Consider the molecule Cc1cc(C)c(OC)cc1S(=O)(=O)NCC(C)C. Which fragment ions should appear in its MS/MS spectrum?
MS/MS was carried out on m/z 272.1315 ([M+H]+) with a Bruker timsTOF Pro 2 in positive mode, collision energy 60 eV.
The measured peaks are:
# S (30-100%)
77.039 [C6H5+], 91.055 [C7H7+]
# M (5-30%)
79.055, 103.055 [C8H7+], 105.070 [C8H9+], 120.058 [C8H8O+]
# W (0-5%)
119.050 [C8H7O+], 135.081 [C9H11O+]
